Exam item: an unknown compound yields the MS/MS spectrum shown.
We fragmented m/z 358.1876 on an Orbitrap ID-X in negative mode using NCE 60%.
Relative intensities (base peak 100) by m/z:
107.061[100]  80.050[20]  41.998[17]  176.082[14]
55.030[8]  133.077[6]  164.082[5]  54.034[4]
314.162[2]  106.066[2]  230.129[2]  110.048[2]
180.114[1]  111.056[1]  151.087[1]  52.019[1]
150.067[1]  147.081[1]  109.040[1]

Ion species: [M-H]-. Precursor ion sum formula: C18H24N5O3-. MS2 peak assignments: 176.082 C9H10N3O-, 164.082 C8H10N3O-, 133.077 C8H9N2-, 107.061 C6H7N2-, 80.050 C5H6N-, 55.030 C2H3N2-, 54.034 C3H4N-, 41.998 CNO-. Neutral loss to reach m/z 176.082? C9H14N2O2. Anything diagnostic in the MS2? 41.998 = cyanate. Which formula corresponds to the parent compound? C18H25N5O3. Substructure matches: amide; piperidine; pyrazole. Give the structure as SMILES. Cc1noc(C2(C)CCN(C(=O)c3n[nH]c4c3CC(C)OC4C)CC2)n1.
